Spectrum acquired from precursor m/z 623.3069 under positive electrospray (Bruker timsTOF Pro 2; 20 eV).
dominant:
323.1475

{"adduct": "[2M+Na]+", "formula": "C16H20N4O2", "fragments": "323.1475 C16H20N4NaO2+"}
